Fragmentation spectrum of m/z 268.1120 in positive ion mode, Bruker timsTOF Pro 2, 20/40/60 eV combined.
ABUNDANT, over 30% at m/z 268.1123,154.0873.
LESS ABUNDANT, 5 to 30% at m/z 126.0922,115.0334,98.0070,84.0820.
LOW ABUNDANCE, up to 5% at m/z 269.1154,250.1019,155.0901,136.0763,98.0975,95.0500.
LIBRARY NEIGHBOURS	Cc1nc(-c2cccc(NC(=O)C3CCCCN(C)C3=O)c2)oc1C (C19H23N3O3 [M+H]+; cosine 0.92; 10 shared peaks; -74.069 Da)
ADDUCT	[M+H]+
NEUTRAL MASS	267.1041
FORMULA	C12H17N3O2S
FRAGMENTS	154.0873 C8H12NO2+; 115.0334 C4H7N2S+; 84.0820 C5H10N+
SMILES	CN1CCCCC(C(=O)NCc2nccs2)C1=O
